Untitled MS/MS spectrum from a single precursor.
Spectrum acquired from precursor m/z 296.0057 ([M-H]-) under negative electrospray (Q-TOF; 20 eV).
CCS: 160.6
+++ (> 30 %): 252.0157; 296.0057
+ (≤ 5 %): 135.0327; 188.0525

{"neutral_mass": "297.0129", "precursor_ion": "C12H10NO4S2-", "fragments": "252.0157 C11H10NO2S2-, 135.0327 C7H5NO2-", "neutral_losses": "CO2 (carbon dioxide) to 252.0157", "formula": "C12H11NO4S2", "rdbe": "8", "groups": "carboxylic acid, aniline nitrogen, sulfonamide, benzene ring, thiophene", "smiles": "Cc1ccc(S(=O)(=O)Nc2ccccc2C(=O)O)s1", "name": "2-(5-methylthiophene-2-sulfonamido)benzoic acid"}
